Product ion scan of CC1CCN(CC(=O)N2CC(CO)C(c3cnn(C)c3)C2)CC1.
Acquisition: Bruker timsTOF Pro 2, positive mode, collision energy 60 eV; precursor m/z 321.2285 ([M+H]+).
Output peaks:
x <- c(69.0703, 70.0654, 112.1124)
RelativeIntensity <- c(9, 31, 100)
annotation <- c("C5H9+", "C4H8N+", "C7H14N+")
CCS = 186.0
